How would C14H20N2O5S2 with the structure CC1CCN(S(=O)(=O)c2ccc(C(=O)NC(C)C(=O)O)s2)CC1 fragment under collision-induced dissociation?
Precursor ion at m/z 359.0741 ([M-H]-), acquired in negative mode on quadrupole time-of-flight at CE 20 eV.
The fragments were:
114.0201;0.17 = C4H4NO3-
152.0177;0.44 = C7H6NOS-
162.0597;0.23 = C6H12NO2S-
244.0473;1.00 = C10H14NO2S2-
315.0837;0.03 = C13H19N2O3S2-
359.0741;0.81 = C14H19N2O5S2-
